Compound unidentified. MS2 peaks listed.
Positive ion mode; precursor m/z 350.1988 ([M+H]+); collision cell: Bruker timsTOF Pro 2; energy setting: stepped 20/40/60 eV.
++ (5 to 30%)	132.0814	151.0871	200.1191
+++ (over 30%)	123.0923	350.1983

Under [M+H]+, neutral M equals 350.1988 - 1.0073 = 349.1915 Da.
Against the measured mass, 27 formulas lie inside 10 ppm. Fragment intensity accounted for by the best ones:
C17H24FN5O2 +0.3 ppm, 100%
C18H28N3O2P -1.1 ppm, 100%
C20H23N5O +3.6 ppm, 100%
Parsimony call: C20H23N5O (+3.6 ppm, RDBE 12) beats C17H24FN5O2, which covers the fragments equally but needs more heteroatom kinds.
Can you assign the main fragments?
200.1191 C12H14N3+, loss of C8H10N2O
151.0871 C8H11N2O+, loss of C12H13N3
132.0814 C9H10N+, loss of C11H14N4O
123.0923 C7H11N2+, loss of C13H13N3O
Matched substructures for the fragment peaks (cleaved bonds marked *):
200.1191 *N1CC(n2cccn2)Cc2ccccc21
151.0871 *C(=O)Cc1c(C)nn(C)c1C
132.0814 *C1Cc2ccccc2N(*)C1
123.0923 *Cc1c(C)nn(C)c1C
The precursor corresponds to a C20H23N5O species with structure Cc1nn(C)c(C)c1CC(=O)N1CC(n2cccn2)Cc2ccccc21.
